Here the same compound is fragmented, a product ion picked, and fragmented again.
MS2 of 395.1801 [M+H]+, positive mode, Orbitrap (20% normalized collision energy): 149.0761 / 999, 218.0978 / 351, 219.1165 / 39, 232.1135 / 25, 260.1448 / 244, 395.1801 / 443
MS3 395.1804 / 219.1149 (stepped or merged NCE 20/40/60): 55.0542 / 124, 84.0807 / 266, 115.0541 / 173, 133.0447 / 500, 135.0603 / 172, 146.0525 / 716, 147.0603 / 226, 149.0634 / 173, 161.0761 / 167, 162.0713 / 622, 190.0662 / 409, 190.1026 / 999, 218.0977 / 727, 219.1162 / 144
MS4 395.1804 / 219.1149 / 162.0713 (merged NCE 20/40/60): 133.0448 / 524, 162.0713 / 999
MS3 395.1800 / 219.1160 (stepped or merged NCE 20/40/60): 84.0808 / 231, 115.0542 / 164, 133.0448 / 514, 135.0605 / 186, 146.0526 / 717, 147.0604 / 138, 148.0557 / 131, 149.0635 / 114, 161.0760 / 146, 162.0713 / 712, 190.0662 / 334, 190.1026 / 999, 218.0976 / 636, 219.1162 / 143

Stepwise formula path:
C20H28FN2O3S+, minus C11H9FO gives C9H19N2O2S+
Formula	C20H27FN2O3S
Smiles	O=C(N1CCC(N2CCS(=O)(=O)CC2)CC1)C1(c2cccc(F)c2)CCC1
